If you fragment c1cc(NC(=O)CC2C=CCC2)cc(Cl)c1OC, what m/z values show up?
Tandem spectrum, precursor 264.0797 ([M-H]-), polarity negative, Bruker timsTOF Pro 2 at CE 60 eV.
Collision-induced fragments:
>30%: [167.986 [C7H3ClNO2-] 132.009 [C7H2NO2-] 89.004 [C6HO-]]
5-30%: [140.998]
